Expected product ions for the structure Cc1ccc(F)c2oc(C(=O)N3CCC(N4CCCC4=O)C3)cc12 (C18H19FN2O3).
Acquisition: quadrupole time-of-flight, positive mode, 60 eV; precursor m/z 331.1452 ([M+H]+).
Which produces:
mz,intensity
177.035,51
149.040,3
121.045,100
110.097,3
101.039,23
95.030,3
75.023,7
70.065,2
69.034,2
Collision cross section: 177.1
